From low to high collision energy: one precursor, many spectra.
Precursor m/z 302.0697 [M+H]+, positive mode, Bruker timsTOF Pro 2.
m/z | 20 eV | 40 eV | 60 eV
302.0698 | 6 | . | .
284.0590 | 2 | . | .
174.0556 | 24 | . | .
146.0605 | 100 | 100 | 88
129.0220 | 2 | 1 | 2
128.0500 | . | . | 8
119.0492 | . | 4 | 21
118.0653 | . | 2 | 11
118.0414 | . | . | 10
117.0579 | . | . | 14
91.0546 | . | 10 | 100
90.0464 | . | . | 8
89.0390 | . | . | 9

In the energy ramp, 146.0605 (C9H8NO+) starts as the base peak and 91.0546 (C7H7+) ends as it.
What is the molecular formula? C15H12ClN3O2. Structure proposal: O=C(CN1Cc2ccccc2C1=O)Nc1ccc(Cl)cn1. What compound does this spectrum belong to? N-(5-chloropyridin-2-yl)-2-(1-oxo-2,3-dihydro-1H-isoindol-2-yl)acetamide.
